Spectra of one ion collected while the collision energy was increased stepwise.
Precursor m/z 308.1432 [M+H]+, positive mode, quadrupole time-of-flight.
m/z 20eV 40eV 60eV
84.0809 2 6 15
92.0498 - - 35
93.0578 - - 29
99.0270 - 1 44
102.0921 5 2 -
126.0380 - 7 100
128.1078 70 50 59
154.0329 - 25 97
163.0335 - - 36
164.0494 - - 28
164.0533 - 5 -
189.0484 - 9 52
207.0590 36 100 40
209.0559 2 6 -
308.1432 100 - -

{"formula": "C15H21N3O2S", "smiles": "C(C)(c1nc2sc(C)c(C)c2c(=O)[nH]1)N1CCCC(O)C1"}
